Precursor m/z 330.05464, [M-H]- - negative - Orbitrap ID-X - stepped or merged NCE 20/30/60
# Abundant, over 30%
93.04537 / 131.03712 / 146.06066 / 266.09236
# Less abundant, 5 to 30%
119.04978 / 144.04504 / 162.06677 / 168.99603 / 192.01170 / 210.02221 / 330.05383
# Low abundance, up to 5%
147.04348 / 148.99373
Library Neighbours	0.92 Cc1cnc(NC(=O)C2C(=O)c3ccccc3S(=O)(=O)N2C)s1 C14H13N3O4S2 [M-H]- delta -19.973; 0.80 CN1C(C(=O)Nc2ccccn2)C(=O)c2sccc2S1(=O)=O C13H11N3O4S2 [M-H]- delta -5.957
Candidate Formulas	C16H14FN3S2 (+1.8 ppm), C15H13N3O4S (-2.3 ppm), C15H10F5NO2 (-3.8 ppm); 39 CHNOPSFCl formulas within 5 ppm
Formula	C15H13N3O4S
Neutral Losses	O2S (sulfur dioxide) to 266.09236
Class	Benzothiazines
Smiles	CN1C(C(=O)Nc2ccccn2)=C(O)c2ccccc2S1(=O)=O
Name	piroxicam
